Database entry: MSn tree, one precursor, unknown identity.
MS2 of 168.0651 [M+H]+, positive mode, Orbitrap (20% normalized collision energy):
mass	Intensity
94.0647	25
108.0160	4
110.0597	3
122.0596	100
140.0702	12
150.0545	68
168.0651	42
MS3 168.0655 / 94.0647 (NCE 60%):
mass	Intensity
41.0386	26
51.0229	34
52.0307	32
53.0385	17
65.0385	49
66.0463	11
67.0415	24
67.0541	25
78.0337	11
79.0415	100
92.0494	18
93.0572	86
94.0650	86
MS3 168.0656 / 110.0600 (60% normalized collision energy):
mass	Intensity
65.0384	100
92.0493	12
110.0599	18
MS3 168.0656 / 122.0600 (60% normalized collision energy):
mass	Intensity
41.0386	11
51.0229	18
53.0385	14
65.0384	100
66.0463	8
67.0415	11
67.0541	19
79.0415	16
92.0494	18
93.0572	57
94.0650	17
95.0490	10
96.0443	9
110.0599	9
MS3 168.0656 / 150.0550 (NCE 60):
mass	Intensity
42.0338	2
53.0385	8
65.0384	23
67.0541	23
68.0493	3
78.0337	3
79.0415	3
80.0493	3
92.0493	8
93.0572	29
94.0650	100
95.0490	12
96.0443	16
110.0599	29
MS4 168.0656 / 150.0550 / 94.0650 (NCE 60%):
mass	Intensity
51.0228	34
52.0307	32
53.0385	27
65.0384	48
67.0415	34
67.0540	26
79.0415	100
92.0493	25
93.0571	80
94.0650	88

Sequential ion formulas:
C8H10NO3+, minus C2H2O3 gives C6H8N+
C8H10NO3+, minus C2H2O2 gives C6H8NO+
C8H10NO3+, minus CH2O2 gives C7H8NO+
C8H10NO3+, minus H2O gives C8H8NO2+, minus C2O2 gives C6H8N+
1. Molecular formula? C8H9NO3
2. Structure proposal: C(C(=O)O)n1ccc(C)cc1=O
3. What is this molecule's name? (4-Methyl-2-oxo-2H-pyridin-1-yl)-acetic acid
